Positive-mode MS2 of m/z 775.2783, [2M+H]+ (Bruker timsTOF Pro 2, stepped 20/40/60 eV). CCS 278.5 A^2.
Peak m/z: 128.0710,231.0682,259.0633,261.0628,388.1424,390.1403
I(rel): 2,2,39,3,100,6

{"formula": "C20H22ClN3O3", "smiles": "Cc1ccc(-n2ncc(C(=O)N3CCC(C(=O)O)CC3)c2C2CC2)cc1Cl"}
